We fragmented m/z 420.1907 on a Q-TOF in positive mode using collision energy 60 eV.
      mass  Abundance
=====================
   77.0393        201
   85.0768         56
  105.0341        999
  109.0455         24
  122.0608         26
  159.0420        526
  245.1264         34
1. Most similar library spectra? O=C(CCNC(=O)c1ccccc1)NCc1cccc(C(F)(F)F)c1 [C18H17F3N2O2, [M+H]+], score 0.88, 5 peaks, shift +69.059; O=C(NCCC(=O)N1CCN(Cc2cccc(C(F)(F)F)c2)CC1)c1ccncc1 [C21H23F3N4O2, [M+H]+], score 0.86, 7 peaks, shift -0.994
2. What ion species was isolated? [M+H]+
3. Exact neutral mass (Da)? 419.1821
4. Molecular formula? C22H24F3N3O2
5. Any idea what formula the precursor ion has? C22H25F3N3O2+
6. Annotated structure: O=C(NCCC(=O)N1CCN(Cc2cccc(C(F)(F)F)c2)CC1)c1ccccc1
7. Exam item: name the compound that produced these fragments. N-[3-oxo-3-(4-{[3-(trifluoromethyl)phenyl]methyl}piperazin-1-yl)propyl]benzamide
